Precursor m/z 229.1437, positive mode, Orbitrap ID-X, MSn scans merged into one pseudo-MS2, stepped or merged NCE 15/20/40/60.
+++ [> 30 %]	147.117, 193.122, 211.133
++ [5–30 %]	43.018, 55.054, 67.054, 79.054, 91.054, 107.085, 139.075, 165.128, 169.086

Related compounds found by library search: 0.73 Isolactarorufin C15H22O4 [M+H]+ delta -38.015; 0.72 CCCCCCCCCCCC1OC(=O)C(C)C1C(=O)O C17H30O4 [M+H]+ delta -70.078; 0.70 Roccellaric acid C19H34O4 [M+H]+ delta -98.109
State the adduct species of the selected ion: [M+H]+
Formula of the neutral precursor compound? C12H20O4
Main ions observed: 211.133 C12H19O3+, 193.122 C12H17O2+, 165.128 C11H17O+, 147.117 C11H15+, 91.054 C7H7+, 79.054 C6H7+, 67.054 C5H7+, 55.054 C4H7+
What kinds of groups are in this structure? lactone; alcohol
Assigned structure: CC1=C(CCCCC(O)C(C)O)COC1=O
